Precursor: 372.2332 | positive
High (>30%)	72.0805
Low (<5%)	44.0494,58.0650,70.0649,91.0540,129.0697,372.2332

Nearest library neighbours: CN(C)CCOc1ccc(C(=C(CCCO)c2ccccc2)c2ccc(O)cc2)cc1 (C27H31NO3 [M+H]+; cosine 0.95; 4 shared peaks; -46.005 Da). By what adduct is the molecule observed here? [M+H]+. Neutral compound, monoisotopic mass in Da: 371.2249. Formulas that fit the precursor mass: C26H29NO (+2.7 ppm), C18H33F4NS (-2.9 ppm), C17H36Cl2FN3 (-3.0 ppm); 16 CHNOPSFCl formulas within 5 ppm. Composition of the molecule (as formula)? C26H29NO. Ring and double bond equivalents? 13. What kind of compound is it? Stilbenes. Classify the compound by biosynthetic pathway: Shikimates and Phenylpropanoids > Flavonoids. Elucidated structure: c1ccccc1C(CC)=C(c1ccccc1)c1ccc(OCCN(C)C)cc1. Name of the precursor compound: tamoxifen. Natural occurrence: Streptomyces nigra, Aspergillus sclerotiorum. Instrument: Orbitrap ID-X. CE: NCE 30%.
